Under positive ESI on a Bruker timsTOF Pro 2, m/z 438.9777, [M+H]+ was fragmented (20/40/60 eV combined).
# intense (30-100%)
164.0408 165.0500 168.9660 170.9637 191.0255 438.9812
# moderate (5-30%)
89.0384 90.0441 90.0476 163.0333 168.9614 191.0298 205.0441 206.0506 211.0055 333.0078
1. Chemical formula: C17H15BrN2O3S2
2. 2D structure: Cc1cccc2sc(NC(=O)CS(=O)(=O)Cc3cccc(Br)c3)nc12
